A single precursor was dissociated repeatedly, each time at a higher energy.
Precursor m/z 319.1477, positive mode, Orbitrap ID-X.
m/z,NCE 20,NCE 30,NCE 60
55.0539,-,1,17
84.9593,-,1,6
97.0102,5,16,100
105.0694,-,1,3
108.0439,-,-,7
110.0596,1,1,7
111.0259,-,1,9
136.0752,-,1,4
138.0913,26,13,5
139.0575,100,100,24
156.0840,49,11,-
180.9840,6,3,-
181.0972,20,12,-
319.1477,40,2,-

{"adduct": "[M+H]+", "fragments": "181.0972 C9H13N2O2+; 156.0840 C8H14NS+; 139.0575 C8H11S+; 138.0913 C8H12NO+; 55.0539 C4H7+", "formula": "C17H22N2O2S", "smiles": "CCOc1ccc(NC(=O)NCC(C)(C)c2ccsc2)cc1"}
